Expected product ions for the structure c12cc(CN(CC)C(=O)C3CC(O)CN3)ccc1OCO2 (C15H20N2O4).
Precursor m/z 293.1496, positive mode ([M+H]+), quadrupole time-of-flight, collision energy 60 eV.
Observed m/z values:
peak	mass	int
1	68.0491	2
2	77.0387	75
3	79.0544	18
4	105.0336	28
5	135.0443	100
